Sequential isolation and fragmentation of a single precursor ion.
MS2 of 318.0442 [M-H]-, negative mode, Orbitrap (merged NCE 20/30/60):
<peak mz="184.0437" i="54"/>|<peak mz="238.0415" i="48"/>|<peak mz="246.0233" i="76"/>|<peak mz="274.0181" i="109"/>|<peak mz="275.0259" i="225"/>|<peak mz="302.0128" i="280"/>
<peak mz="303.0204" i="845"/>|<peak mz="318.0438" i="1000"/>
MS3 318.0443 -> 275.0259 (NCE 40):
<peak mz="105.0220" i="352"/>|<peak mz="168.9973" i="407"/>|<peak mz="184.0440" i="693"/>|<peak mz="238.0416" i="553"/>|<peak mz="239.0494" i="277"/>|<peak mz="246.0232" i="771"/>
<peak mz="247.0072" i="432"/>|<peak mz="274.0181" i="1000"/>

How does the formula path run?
C15H10ClFN3O2- -(C2H3O)-> C13H7ClFN3O-
- What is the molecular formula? C15H11ClFN3O2
- Deduced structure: COc1cc2ncnc(Nc3ccc(F)c(Cl)c3)c2cc1O
